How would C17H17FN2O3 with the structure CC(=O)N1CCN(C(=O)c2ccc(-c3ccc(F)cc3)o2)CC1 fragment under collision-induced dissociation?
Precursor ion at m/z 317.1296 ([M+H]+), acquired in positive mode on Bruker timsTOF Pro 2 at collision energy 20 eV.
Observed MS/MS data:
mz: [113.072,155.082,189.035,275.119,317.129]
i: [30.2,18.3,100.0,24.4,13.5]
Collision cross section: 176.5
